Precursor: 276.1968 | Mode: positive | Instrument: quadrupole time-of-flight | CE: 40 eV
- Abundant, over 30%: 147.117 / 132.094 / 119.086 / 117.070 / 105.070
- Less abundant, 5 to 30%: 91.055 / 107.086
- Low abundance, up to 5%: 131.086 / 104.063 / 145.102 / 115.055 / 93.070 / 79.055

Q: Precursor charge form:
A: [M+H]+
Q: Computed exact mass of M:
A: 275.1885
Q: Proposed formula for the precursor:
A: C17H26NO2+
Q: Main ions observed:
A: 147.117 C11H15+, 132.094 C10H12+, 119.086 C9H11+, 117.070 C9H9+, 91.055 C7H7+
Q: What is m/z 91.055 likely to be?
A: C7H7+
Q: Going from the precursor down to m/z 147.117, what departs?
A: C6H11NO2
Q: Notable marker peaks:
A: 91.055 = benzyl/tropylium
Q: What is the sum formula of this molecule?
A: C17H25NO2
Q: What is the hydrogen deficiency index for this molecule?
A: 6
Q: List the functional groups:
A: carboxylic acid; tertiary amine; benzene ring; piperidine
Q: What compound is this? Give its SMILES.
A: CC(C)(C)c1ccc(CN2CCCC(C(=O)O)C2)cc1
